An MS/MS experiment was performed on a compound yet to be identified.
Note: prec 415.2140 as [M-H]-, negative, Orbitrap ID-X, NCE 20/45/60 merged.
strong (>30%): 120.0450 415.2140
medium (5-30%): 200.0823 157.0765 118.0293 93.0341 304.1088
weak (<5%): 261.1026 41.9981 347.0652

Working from [M-H]-: M = 415.2140 + 1.0073 = 416.2213 Da.
Accurate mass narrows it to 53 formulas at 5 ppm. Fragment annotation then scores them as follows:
C25H28N4O2 +0.1 ppm, 99%
C16H30FN8O2P -0.1 ppm, 99%
C15H26F2N10O2 +1.1 ppm, 99%
C17H32N6O4S +1.7 ppm, 99%
Parsimony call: C25H28N4O2 (+0.1 ppm, RDBE 14) beats C15H26F2N10O2, which covers the fragments equally but needs more heteroatom kinds.
Explaining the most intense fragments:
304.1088 C18H14N3O2-, loss of C7H13N
261.1026 C17H13N2O-, loss of C8H14N2O
200.0823 C11H10N3O-, loss of C14H17NO
157.0765 C10H9N2-, loss of C15H18N2O2
120.0450 C7H6NO-, loss of C18H21N3O
118.0293 C7H4NO-, loss of C18H23N3O
93.0341 C6H5O-, loss of C19H22N4O
41.9981 CNO-, loss of C24H27N3O; cyanate
Match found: C25H28N4O2 / Cc1[nH]c(-c2ccccc2)nc1C(=O)NC1CC2(CCN(C)CC2)Oc2ccccc21
